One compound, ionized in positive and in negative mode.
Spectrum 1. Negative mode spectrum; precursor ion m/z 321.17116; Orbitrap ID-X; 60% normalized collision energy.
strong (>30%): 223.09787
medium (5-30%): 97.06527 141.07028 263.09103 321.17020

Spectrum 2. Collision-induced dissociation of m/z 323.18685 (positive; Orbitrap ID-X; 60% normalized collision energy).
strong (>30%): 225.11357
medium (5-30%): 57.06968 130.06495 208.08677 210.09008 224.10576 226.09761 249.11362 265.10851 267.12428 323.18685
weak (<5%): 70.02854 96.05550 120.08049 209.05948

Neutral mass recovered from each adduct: 322.1784 from 321.17116 as [M-H]-; 322.1796 from 323.18685 as [M+H]+.
Formula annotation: C19H22N4O. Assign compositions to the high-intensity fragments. from the [M+H]+ precursor, 267.12428 C15H15N4O+; 265.10851 C15H13N4O+; 249.11362 C15H13N4+; 225.11357 C13H13N4+; 57.06968 C4H9+. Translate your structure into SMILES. Cc1c(-c2cccc(NC(=O)CC(C)(C)C)c2)nc2ncccn12.
